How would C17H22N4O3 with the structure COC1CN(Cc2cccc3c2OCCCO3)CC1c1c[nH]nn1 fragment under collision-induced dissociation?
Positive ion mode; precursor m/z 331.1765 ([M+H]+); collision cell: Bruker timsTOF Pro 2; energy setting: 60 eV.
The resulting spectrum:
**> 30 %** 77.0388 [C6H5+], 79.0544 [C6H7+], 135.0447 [C8H7O2+]
**5–30 %** 91.0545 [C7H7+], 95.0491 [C6H7O+], 105.0338 [C7H5O+], 107.0494 [C7H7O+], 115.0549 [C9H7+], 117.0701 [C9H9+], 123.0447 [C7H7O2+], 163.0764 [C10H11O2+]
**≤ 5 %** 65.0387 [C5H5+], 93.0336 [C6H5O+], 105.0709 [C8H9+], 122.0358 [C5H4N3O+], 127.0547 [C10H7+]
